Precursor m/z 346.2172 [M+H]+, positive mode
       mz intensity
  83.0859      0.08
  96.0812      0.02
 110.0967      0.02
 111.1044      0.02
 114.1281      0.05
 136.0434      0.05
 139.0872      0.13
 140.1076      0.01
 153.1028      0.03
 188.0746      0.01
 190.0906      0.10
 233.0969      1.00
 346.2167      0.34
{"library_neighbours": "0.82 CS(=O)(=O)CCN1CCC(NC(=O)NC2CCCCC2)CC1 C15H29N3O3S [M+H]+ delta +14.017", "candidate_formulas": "C16H31N3O3S (+3.8 ppm), C19H27F4N (+5.7 ppm), C21H31NOS (-7.9 ppm); 22 CHNOPSFCl formulas within 10 ppm", "formula": "C16H31N3O3S", "precursor_ion": "C16H32N3O3S+", "smiles": "CN(CC1CCCC1)C(=O)NC1CCN(CCS(C)(=O)=O)CC1", "instrument": "Bruker timsTOF Pro 2", "collision_energy": "stepped 20/40/60 eV"}
